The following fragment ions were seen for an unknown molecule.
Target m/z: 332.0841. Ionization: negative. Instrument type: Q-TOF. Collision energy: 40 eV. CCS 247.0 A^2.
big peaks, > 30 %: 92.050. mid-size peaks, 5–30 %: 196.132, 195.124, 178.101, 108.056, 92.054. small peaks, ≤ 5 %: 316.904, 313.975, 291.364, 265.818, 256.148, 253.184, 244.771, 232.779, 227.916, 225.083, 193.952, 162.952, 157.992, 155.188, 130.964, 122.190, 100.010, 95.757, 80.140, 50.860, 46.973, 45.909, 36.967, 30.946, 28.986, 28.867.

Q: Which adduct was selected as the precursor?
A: [M+Cl]-
Q: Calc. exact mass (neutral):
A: 297.1147
Q: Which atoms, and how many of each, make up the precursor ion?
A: C13H19ClN3O3S-
Q: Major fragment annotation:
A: 92.054 C3H10NS-; 92.050 C6H6N-
Q: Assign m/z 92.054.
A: C3H10NS-
Q: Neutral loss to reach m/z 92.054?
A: C10H9ClN2O3
Q: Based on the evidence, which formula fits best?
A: C13H19N3O3S
Q: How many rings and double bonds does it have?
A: 6
Q: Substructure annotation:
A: urea; pyridine
Q: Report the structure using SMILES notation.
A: Cc1ccc(CNC(=O)N(C)C2CCS(=O)(=O)C2)cn1
